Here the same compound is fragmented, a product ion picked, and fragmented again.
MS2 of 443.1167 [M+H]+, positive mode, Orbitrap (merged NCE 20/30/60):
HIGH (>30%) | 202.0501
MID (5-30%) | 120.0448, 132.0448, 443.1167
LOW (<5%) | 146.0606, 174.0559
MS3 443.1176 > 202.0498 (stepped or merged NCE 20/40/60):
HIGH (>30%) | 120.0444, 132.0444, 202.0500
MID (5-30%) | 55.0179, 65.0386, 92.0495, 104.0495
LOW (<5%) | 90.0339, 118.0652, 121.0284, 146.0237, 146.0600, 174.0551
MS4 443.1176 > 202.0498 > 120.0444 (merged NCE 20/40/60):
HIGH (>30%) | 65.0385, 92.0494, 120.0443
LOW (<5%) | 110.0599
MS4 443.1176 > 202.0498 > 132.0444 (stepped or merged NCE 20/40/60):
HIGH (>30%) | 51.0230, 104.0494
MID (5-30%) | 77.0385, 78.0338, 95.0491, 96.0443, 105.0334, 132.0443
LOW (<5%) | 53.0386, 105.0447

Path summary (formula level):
C24H19N4O3S+ -(C13H11N3S)-> C11H8NO3+ -(C4H2O2)-> C7H6NO+
C24H19N4O3S+ -(C13H11N3S)-> C11H8NO3+ -(C3H2O2)-> C8H6NO+
Elemental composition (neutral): C24H18N4O3S
Write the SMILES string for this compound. O=C(c1ccc(N2C(=O)CCC2=O)cc1)N(Cc1ccccn1)c1nc2ccccc2s1
